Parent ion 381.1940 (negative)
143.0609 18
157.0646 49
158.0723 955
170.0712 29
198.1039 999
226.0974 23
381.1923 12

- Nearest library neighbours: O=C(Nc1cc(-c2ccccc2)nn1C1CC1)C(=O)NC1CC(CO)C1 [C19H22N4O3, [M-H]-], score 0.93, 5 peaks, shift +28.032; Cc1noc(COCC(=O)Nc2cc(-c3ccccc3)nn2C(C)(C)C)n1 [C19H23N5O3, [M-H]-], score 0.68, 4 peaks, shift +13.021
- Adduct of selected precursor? [M-H]-
- Neutral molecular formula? C21H26N4O3
- Functional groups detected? amide; alcohol; benzene ring; pyrazole
- Identify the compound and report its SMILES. CC1CC(NC(=O)C(=O)Nc2cc(-c3ccccc3)nn2C2CC2)CCC1O
- Name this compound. N-(1-cyclopropyl-3-phenyl-1H-pyrazol-5-yl)-N'-(4-hydroxy-3-methylcyclohexyl)ethanediamide
- MS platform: Bruker timsTOF Pro 2
- CE: 40 eV
- CCS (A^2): 210.2
